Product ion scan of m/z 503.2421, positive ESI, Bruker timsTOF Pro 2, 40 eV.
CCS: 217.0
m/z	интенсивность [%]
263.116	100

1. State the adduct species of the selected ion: [2M+Na]+
2. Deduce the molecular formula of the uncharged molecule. C15H16N2O
3. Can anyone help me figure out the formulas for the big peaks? 263.116 C15H16N2NaO+
